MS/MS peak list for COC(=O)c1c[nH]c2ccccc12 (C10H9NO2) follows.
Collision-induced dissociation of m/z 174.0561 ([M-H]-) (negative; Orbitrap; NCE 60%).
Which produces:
- 65.998   100
- 114.034   20
- 115.042   15
- 142.029   21
- 144.045   13
